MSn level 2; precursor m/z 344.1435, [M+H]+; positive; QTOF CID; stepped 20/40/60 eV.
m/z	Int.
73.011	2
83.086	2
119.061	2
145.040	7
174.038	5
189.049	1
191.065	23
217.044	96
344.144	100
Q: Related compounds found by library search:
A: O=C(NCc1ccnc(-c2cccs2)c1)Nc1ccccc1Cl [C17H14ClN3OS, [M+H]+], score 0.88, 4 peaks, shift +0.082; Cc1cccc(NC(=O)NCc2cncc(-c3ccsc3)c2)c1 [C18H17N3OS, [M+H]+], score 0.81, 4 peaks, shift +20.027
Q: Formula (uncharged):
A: C18H21N3O2S
Q: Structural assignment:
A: s1cc(C)nc1-c1cccc(NC(=O)C(=O)NCC2CCCC2)c1
